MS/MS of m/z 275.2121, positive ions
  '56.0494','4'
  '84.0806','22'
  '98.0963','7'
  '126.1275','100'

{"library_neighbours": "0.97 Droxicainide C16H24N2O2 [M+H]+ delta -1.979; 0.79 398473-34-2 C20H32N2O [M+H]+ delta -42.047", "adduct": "[M+H]+", "neutral_mass": "274.2045", "formula": "C17H26N2O", "fragments": "126.1275 C8H16N+, 98.0963 C6H12N+, 84.0806 C5H10N+, 56.0494 C3H6N+", "class": "Carboxylic acids and derivatives / Amino acids, peptides, and analogues", "name": "Ropivacaine", "smiles": "CCCN1CCCCC1C(=O)Nc1c(C)cccc1C", "instrument": "Orbitrap ID-X", "collision_energy": "NCE 60"}
